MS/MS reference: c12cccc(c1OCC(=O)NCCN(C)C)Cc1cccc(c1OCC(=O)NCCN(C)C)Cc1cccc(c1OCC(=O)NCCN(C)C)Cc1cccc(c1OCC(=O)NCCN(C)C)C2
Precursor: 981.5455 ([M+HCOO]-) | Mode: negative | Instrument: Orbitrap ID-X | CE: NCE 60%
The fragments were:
+++ (> 30 %): 423.159,422.151,145.098 [C6H13N2O2-],551.254,421.142
